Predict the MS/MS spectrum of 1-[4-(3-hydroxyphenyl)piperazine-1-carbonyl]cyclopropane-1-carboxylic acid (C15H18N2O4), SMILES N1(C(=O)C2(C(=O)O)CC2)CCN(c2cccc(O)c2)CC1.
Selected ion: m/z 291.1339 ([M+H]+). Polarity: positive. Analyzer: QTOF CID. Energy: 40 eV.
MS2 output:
255.1128	10
205.0979	12
179.1180	87
176.0945	100
175.0873	7
162.0917	9
148.0755	7
138.0554	7
136.0760	87
134.0600	12
113.0236	50
95.0131	59
